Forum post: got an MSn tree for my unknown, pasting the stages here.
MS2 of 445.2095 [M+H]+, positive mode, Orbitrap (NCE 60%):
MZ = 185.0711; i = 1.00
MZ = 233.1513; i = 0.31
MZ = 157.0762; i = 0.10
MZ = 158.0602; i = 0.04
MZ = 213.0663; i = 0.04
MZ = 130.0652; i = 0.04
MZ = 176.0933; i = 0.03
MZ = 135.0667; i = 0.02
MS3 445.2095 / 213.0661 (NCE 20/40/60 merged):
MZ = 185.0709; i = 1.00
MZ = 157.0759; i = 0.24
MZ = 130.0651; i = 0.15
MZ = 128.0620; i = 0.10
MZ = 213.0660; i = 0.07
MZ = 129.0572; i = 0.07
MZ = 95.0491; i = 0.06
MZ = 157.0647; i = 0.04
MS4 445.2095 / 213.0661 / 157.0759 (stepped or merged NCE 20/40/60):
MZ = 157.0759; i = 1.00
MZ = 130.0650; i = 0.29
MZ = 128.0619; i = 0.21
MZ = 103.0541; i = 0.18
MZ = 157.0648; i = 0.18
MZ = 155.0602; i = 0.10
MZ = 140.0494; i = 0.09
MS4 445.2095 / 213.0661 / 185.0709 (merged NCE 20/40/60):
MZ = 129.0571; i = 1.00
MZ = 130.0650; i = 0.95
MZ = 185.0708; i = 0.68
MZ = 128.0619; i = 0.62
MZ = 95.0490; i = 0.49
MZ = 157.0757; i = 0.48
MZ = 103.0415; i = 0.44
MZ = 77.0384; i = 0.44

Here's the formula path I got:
C23H25N8O2+, minus C11H16N6 gives C12H9N2O2+, minus C2O2 gives C10H9N2+
C23H25N8O2+, minus C11H16N6 gives C12H9N2O2+, minus CO gives C11H9N2O+
1. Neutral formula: C23H24N8O2
2. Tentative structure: Cc1nnc2ccc(N3CCCN(C(=O)Cn4nc(-c5ccccc5)ccc4=O)CC3)nn12
